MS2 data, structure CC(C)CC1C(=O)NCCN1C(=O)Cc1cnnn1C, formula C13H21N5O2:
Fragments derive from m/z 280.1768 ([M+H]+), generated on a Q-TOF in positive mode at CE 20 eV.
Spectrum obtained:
STRONG [over 30%]:
252.172,280.178 [C13H22N5O2+]
MEDIUM [5 to 30%]:
113.072 [C5H9N2O+],140.108 [C8H14NO+],181.135 [C10H17N2O+],224.177
WEAK [up to 5%]:
98.061 [C5H8NO+],125.072 [C6H9N2O+],139.087 [C7H11N2O+],153.139 [C9H17N2+]
